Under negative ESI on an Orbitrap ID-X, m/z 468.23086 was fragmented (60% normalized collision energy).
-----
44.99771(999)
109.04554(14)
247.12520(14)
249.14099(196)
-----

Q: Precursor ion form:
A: [M+HCOO]-
Q: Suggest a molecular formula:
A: C25H30FN3O2
Q: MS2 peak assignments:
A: 249.14099 C14H18FN2O-
Q: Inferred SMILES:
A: Cc1ccc(CNC(=O)C2CCN(C(=O)NC3CC(c4ccccc4)C3)CC2)cc1F
